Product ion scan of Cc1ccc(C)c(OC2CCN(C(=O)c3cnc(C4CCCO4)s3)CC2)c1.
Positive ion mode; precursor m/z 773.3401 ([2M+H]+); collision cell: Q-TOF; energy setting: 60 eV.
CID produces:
154.0317 14 C7H8NOS+
182.0286 20 C8H8NO2S+
265.0973 44
387.1736 100 C21H27N2O3S+
